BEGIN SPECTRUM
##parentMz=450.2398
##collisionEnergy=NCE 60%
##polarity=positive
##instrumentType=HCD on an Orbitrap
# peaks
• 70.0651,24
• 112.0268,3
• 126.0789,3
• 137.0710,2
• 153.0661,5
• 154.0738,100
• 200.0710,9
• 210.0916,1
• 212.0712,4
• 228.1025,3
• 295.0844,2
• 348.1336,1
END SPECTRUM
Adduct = [M+H]+
Precursor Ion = C26H32N3O4+
Diagnostic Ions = 70.0651 = pyrrolinium (proline/pyrrolidine immonium)
Formula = C26H31N3O4
Name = Asperversiamide H
Smiles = C=CC(C)(C)C1(CC2NC(=O)C3CCCN3C2=O)C(=O)Nc2cc3c(cc21)C=CC(C)(C)O3
